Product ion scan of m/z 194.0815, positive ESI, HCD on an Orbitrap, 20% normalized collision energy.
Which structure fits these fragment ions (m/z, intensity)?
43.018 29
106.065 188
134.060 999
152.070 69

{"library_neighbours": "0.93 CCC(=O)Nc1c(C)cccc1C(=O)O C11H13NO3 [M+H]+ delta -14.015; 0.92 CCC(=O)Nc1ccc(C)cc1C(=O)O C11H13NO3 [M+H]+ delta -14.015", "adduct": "[M+H]+", "formula": "C10H11NO3", "name": "2-(2-acetamidophenyl)acetic acid", "smiles": "CC(=O)Nc1ccccc1CC(=O)O"}
